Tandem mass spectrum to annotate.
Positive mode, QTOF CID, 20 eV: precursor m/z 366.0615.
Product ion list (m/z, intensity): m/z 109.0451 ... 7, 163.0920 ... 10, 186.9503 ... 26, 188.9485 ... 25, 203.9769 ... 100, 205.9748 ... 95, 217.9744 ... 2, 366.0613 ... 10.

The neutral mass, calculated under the [M+H]+ assumption, is 366.0615 - 1.0073 = 365.0542 Da.
Elemental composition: C16H17BrFN3O, +0.9 ppm, RDBE 9.
Taking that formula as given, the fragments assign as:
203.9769 C5H7BrN3O+, loss of C11H11F
186.9503 C5H4BrN2O+, loss of C11H14FN
163.0920 C11H12F+, loss of C5H6BrN3O
109.0451 C7H6F+, loss of C9H12BrN3O; fluorobenzyl
Identified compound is 4-bromo-N-{1-[(3-fluorophenyl)methyl]cyclobutyl}-3-methyl-1H-pyrazole-5-carboxamide; C16H17BrFN3O; Cc1n[nH]c(C(=O)NC2(Cc3cccc(F)c3)CCC2)c1Br
